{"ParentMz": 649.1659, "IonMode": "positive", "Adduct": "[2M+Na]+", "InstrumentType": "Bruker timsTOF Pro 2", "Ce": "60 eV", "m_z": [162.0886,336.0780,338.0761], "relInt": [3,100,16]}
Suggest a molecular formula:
C15H17ClFNO3
How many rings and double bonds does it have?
7
Name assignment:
3-[1-(4-chloro-2-fluorobenzoyl)piperidin-2-yl]propanoic acid
SMILES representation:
O=C(O)CCC1CCCCN1C(=O)c1ccc(Cl)cc1F
